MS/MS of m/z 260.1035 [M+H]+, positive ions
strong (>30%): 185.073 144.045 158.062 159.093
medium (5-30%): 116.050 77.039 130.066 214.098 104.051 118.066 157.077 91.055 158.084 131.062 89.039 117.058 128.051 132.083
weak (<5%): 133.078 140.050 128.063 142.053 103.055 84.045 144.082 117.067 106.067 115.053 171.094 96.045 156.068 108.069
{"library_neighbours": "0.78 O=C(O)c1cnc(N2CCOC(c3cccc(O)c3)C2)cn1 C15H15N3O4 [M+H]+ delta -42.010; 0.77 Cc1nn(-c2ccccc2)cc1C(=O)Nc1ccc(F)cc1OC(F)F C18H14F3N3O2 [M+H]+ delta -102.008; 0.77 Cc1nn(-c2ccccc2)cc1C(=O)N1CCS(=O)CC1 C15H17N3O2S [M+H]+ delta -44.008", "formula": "C13H13N3O3", "diagnostic_ions": "77.039 = phenyl", "smiles": "Cc1nn(-c2ccccc2)cc1C(=O)NCC(=O)O", "instrument": "Bruker timsTOF Pro 2", "collision_energy": "40 eV", "ccs": "163.6"}
